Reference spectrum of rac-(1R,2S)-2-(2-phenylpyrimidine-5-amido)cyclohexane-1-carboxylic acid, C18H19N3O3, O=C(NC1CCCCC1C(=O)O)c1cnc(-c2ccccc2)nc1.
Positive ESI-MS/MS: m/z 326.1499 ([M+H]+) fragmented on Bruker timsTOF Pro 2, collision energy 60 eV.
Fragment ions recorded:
95.024 | 25; 104.050 | 100 (C7H6N+); 128.051 | 25; 155.061 | 34 (C10H7N2+); 157.077 | 40 (C10H9N2+); 182.072 | 32 (C11H8N3+); 183.056 | 20 (C11H7N2O+); 226.062 | 37
